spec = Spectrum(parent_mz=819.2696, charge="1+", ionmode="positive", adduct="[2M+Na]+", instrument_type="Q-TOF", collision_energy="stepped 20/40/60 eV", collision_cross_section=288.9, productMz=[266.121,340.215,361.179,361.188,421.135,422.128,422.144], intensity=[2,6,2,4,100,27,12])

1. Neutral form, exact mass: 398.1413
2. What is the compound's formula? C20H22N4O3S
3. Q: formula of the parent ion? C40H44N8NaO6S2+
